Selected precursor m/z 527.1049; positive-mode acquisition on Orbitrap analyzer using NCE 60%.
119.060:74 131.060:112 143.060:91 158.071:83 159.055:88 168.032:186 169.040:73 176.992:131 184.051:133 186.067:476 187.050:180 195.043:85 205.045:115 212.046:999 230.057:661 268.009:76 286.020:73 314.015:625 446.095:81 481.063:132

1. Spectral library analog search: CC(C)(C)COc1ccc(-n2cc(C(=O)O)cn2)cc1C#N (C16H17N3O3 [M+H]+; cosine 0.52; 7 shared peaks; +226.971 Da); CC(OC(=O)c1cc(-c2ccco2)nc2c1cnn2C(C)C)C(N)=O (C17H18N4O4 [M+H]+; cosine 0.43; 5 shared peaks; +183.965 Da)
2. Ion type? [M+H]+
3. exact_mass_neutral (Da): 526.0968
4. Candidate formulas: C25H29ClFO3PS2 (+1.5 ppm), C24H17ClF2N6O4 (+1.6 ppm), C22H25Cl2F4N2O2P (+1.8 ppm), C17H30ClF6O3PS2 (+1.8 ppm), C26H23ClN2O6S (+2.1 ppm); 336 CHNOPSFCl formulas within 5 ppm
5. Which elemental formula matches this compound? C24H17ClF2N6O4
6. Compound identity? Mycro3
7. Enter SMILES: CCOC(=O)c1cnn(-c2ccccc2)c1NC(=O)c1cc2nc(-c3ccco3)cc(C(F)(F)Cl)n2n1
